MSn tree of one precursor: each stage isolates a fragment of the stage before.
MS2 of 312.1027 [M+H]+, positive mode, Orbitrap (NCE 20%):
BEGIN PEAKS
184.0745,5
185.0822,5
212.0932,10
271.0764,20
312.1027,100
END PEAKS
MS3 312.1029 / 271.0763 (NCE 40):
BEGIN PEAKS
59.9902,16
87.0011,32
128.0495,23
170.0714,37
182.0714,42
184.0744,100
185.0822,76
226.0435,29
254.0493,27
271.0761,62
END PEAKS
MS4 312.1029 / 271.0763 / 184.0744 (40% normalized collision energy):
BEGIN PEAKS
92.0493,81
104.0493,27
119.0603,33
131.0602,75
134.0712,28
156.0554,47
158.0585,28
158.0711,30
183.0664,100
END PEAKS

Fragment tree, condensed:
C14H14N7S+, minus C2H3N gives C12H11N6S+
Q: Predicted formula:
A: C14H13N7S
Q: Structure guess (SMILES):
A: CC1=Nn2c(nnc2-c2cnn(-c3ccccc3)c2N)SC1
